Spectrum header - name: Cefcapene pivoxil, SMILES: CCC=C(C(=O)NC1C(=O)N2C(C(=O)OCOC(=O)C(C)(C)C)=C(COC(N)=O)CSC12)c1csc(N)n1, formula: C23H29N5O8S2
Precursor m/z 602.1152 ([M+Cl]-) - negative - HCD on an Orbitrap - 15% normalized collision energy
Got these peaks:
pico 101.0603 intens. 3
pico 236.0489 intens. 100
pico 254.0415 intens. 4
pico 373.0421 intens. 3
pico 391.0519 intens. 9
pico 434.0585 intens. 11
pico 523.1299 intens. 31
